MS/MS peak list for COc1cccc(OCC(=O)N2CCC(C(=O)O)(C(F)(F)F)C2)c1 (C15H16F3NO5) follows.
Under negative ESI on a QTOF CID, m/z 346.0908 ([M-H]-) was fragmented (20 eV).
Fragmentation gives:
tall [> 30 %]:
282.095, 180.067, 163.040
medium [5–30 %]:
302.102, 224.089, 135.045, 123.045
short [≤ 5 %]:
122.061, 118.047, 105.036, 98.041
